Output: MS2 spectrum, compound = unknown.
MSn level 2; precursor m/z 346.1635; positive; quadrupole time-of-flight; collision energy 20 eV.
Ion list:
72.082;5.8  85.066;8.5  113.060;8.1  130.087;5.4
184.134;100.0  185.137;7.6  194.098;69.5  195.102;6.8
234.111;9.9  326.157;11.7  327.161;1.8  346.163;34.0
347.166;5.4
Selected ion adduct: [M+H]+. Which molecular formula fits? C17H22F3NO3. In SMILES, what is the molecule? CCC(CNC(=O)C1CCOCC1)Oc1ccccc1C(F)(F)F.
